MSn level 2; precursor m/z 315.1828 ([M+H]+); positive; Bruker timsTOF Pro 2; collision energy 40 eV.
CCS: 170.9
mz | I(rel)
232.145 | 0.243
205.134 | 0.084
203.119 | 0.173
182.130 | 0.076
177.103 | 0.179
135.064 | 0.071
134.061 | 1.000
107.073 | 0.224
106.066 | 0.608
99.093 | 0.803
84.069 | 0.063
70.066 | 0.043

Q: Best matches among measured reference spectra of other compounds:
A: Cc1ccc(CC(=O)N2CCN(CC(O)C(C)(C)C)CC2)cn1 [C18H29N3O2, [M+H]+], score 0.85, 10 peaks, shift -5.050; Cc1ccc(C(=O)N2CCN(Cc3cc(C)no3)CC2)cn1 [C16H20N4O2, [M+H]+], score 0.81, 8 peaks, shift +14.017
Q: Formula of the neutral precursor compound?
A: C17H22N4O2
Q: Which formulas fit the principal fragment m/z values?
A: 232.145 C13H18N3O+, 205.134 C12H17N2O+, 203.119 C12H15N2O+, 177.103 C10H13N2O+, 134.061 C8H8NO+, 107.073 C7H9N+, 106.066 C7H8N+, 99.093 C5H11N2+
Q: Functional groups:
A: amide, tertiary amine, pyridine, piperazine
Q: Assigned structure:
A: Cc1ccc(CC(=O)N2CCN(Cc3cc(C)on3)CC2)cn1
